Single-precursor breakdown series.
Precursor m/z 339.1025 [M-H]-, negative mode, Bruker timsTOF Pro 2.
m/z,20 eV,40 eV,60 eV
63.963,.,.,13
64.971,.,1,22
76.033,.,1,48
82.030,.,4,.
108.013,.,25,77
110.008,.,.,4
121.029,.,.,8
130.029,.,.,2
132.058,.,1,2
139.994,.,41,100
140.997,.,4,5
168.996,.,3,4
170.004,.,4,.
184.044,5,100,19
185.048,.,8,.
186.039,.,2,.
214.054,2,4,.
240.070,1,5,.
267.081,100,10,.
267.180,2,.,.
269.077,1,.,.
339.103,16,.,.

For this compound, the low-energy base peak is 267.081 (C12H15N2O3S-) and the high-energy base peak is 139.994 (C6H4O2S-).
What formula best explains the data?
C15H20N2O5S
Please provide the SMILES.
CN(C)S(=O)(=O)c1ccc(C(=O)N(CCC(=O)O)C2CC2)cc1
